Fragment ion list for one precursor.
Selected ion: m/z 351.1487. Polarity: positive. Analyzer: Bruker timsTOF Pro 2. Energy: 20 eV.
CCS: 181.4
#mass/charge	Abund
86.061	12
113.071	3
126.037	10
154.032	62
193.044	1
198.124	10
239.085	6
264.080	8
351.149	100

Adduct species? [M+H]+
Elemental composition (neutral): C16H22N4O3S
What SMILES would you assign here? Cc1nc(CC(=O)N2CCOCC2c2nnc(C(C)C)o2)c(C)s1
